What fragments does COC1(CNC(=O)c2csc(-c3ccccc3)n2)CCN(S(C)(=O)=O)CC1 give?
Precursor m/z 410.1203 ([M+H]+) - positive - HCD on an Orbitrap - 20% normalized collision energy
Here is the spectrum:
mz,intensity,formula
378.093,999,C17H20N3O3S2+
174.058,430,C7H12NO2S+
271.090,123,C15H15N2OS+
205.043,77,C10H9N2OS+
206.027,55,C10H8NO2S+
360.083,46,C17H18N3O2S2+
283.090,22,C16H15N2OS+
42.009,20,
